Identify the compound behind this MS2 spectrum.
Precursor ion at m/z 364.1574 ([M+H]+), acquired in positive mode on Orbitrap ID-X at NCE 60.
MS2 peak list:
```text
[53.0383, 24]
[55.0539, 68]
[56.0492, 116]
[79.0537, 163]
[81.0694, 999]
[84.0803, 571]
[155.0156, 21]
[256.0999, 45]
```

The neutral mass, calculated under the [M+H]+ assumption, is 364.1574 - 1.0073 = 363.1501 Da.
Taking C19H25NO4S from the 37 candidates at 5 ppm (-0.8 ppm error, RDBE 8).
Can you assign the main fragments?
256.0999 C12H18NO3S+, loss of C7H8O
84.0803 C5H10N+, loss of C14H16O4S; tetrahydropyridinium (piperidine type)
81.0694 C6H9+, loss of C13H17NO4S
79.0537 C6H7+, loss of C13H19NO4S
56.0492 C3H6N+, loss of C16H20O4S
55.0539 C4H7+, loss of C15H19NO4S
With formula C19H25NO4S, the structure that explains the spectrum is c1(S(=O)(=O)C2CCN(C(=O)C3CC=CCC3)CC2)ccc(OC)cc1.
